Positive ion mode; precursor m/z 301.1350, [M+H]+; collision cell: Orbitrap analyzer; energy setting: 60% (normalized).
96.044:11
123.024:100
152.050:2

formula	C17H17FN2O2
fragments	123.024 C7H4FO+, 96.044 C5H6NO+
groups	amide, benzene ring, pyridine, piperidine, aryl fluoride
smiles	O=C(c1ccccc1F)N1CCC(Oc2ccccn2)CC1
